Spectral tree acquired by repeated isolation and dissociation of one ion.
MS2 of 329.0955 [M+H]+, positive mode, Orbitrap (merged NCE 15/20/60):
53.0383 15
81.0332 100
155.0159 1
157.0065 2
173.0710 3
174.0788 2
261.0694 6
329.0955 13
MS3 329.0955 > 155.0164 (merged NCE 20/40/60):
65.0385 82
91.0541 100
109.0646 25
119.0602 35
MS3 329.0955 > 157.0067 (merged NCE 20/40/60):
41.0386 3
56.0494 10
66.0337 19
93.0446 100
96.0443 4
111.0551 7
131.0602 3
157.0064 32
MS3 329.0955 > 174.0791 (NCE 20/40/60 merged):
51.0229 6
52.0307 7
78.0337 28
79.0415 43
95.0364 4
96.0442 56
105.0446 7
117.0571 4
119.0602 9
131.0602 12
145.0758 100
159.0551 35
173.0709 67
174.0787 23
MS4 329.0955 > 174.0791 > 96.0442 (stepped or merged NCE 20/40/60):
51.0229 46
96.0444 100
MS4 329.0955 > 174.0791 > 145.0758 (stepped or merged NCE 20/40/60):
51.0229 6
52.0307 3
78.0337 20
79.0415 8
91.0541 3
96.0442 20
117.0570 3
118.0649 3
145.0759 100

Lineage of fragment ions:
C17H17N2O3S+ -(C10H10N2O)-> C7H7O2S+
C17H17N2O3S+ -(C12H12O)-> C5H5N2O2S+
C17H17N2O3S+ -(C7H7O2S)-> C10H10N2O+ -(C5H4N)-> C5H6NO+
C17H17N2O3S+ -(C7H7O2S)-> C10H10N2O+ -(CHO)-> C9H9N2+
Based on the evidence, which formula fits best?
C17H16N2O3S
Identify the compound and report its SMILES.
Cc1ccc(S(=O)(=O)N(Cc2ccco2)c2ccccn2)cc1
